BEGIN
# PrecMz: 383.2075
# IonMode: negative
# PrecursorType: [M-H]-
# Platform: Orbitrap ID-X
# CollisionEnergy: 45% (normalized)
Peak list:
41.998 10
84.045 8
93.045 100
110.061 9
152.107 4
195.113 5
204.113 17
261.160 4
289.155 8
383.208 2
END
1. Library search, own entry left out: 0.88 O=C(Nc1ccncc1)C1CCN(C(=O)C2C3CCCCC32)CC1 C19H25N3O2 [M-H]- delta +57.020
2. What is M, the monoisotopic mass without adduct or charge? 384.2161
3. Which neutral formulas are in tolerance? C18H32ClF3N2O (-2.0 ppm), C17H24N10O (+3.4 ppm), C21H28N4O3 (-3.6 ppm); 30 CHNOPSFCl formulas within 5 ppm
4. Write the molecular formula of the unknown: C21H28N4O3
5. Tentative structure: O=C(Nc1ccccn1)C1CCN(C(=O)C2CCN(C(=O)C3CC3)CC2)CC1
